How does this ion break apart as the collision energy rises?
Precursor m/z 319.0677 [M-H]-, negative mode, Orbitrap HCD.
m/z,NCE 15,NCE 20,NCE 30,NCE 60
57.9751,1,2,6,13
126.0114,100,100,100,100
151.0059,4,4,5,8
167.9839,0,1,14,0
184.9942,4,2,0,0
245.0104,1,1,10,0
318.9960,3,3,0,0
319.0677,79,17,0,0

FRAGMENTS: 126.0114 C6H5ClN-; 57.9751 CNS-
FORMULA: C16H17ClN2OS
SMILES: COc1ccc(CCNC(=S)Nc2cccc(Cl)c2)cc1
NAME: 1-(3-chlorophenyl)-3-[2-(4-methoxyphenyl)ethyl]thiourea
